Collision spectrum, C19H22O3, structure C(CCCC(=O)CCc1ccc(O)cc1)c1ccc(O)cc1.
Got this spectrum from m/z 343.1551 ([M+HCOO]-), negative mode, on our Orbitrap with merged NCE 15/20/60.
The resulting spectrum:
S (30-100%):
297.148 [C19H21O3-] / 191.107 [C12H15O2-]
M (5-30%):
106.042 [C7H6O-] / 44.998
W (0-5%):
93.034 [C6H5O-]
